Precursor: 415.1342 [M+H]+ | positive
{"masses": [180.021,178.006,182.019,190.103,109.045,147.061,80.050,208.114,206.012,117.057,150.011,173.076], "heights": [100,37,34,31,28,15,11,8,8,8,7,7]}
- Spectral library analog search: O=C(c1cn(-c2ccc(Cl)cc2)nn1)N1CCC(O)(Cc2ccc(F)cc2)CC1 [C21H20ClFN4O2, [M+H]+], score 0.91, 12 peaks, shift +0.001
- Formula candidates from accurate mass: C11H23FN8O4S2 (+0.4 ppm), C21H20ClFN4O2 (+2.5 ppm), C12H26Cl2F2N4O5 (+5.1 ppm); 208 CHNOPSFCl formulas within 10 ppm
- Top-ranked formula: C21H20ClFN4O2
- Annotate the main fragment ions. 208.114 C12H15FNO+, 190.103 C12H13FN+, 147.061 C10H8F+, 109.045 C7H6F+, 80.050 C5H6N+
- Proposed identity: 1-[1-(4-chlorophenyl)-1H-1,2,3-triazole-4-carbonyl]-4-[(3-fluorophenyl)methyl]piperidin-4-ol
- Give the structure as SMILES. O=C(c1cn(-c2ccc(Cl)cc2)nn1)N1CCC(O)(Cc2cccc(F)c2)CC1
- MS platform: Bruker timsTOF Pro 2
- CE: 40 eV
- CCS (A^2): 204.3
